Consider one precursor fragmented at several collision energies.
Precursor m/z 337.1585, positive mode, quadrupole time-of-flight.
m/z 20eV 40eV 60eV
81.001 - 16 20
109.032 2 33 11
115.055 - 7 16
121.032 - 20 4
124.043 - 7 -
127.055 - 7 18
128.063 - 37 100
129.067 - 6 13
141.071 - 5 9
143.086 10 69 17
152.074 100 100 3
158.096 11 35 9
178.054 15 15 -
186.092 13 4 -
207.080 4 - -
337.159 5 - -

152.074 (C5H14NO2S+) rules the low-energy spectrum, and 128.063 (C10H8+) rules the high-energy one.
In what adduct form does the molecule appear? [M+H]+. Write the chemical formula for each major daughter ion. 186.092 C12H12NO+, 178.054 C6H12NO3S+, 158.096 C11H12N+, 152.074 C5H14NO2S+, 143.086 C11H11+, 128.063 C10H8+, 127.055 C10H7+, 121.032 C4H9O2S+. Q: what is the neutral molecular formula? C17H24N2O3S. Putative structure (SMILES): CCS(=O)(=O)CCN(C)C(=O)NCC1C2Cc3ccccc3C12.
